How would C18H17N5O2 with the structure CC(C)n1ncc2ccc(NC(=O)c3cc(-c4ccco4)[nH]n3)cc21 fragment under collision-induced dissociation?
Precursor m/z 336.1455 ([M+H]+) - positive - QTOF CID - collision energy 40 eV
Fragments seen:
161.0353 100
134.0718 20
174.1031 9
105.0338 8
77.0389 5
106.0291 5
133.0401 3
160.0509 3
